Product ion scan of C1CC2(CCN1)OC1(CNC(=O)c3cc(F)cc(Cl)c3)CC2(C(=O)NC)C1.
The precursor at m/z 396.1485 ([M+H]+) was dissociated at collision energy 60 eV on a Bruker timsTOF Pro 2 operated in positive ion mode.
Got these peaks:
* 156.987(1.00) = C7H3ClFO+
* 128.991(0.41) = C6H3ClF+
* 91.055(0.19)
* 117.071(0.13)
* 119.086(0.11)
* 146.097(0.09)
* 115.055(0.09)
* 131.074(0.09)
* 174.092(0.07)
* 148.113(0.07)
* 132.081(0.05) = C9H10N+
* 145.066(0.05)
* 105.071(0.04)
* 128.063(0.04)
* 159.069(0.03)
* 130.066(0.03)
* 108.985(0.03)
* 129.071(0.03)
* 103.055(0.03)
Collision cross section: 200.6
